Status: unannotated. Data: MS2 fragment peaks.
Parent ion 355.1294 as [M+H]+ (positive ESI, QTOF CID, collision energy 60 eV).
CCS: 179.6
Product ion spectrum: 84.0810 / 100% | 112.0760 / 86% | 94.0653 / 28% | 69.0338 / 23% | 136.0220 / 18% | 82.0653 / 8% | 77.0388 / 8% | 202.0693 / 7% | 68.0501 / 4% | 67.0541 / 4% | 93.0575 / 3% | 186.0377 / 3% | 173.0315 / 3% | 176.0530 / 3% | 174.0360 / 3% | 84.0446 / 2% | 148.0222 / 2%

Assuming [M+H]+, what neutral mass results? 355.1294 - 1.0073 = 354.1221 Da.
Of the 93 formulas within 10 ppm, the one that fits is C17H20F2N2O2S (+2.2 ppm, RDBE 8).
Product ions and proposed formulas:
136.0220 C7H6NS+, loss of C10H15F2NO2
112.0760 C6H10NO+, loss of C11H11F2NOS
94.0653 C6H8N+, loss of C11H13F2NO2S
84.0810 C5H10N+, loss of C12H11F2NO2S; tetrahydropyridinium (piperidine type)
82.0653 C5H8N+, loss of C12H13F2NO2S
77.0388 C6H5+, loss of C11H16F2N2O2S; phenyl
69.0338 C4H5O+, loss of C13H16F2N2OS
Substructure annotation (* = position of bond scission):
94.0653 *Nc1ccccc1*
84.0810 *C1CCN(*)CC1
82.0653 *C1CCN(*)CC1
77.0388 *c1ccccc1*
Hit: 1-cyclopropanecarbonyl-N-{2-[(difluoromethyl)sulfanyl]phenyl}piperidine-4-carboxamide, C17H20F2N2O2S, O=C(Nc1ccccc1SC(F)F)C1CCN(C(=O)C2CC2)CC1
